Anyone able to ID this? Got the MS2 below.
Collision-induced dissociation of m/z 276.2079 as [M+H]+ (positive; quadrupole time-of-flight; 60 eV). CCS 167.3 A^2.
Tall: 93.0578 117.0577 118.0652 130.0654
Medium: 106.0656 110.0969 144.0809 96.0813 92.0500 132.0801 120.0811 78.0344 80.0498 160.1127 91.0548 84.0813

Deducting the [M+H]+ adduct from the precursor gives 276.2079 - 1.0073 = 275.2006 Da.
Only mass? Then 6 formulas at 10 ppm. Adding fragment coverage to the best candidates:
C13H26FN3O2 -1.0 ppm, 11%
C14H30NO2P -2.9 ppm, 11%
C16H25N3O +3.1 ppm, 100%
C9H22FN9 +8.7 ppm, 57%
Consensus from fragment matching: C16H25N3O (+3.1 ppm error, RDBE 6).
Peak-by-peak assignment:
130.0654 C9H8N+, loss of C7H18N2O
118.0652 C8H8N+, loss of C8H18N2O
117.0577 C8H7N+, loss of C8H19N2O
106.0656 C7H8N+, loss of C9H18N2O
93.0578 C6H7N+, loss of C10H19N2O
Give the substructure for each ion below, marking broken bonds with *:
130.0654 *CC(*)CCc1ccccn1
118.0652 *C(*)CCc1ccccn1
117.0577 *C(*)CCc1ccccn1
106.0656 *CCc1ccccn1
Result: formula C16H25N3O, SMILES c1ccc(CCC2CCCN2CC(=O)NCCC)nc1
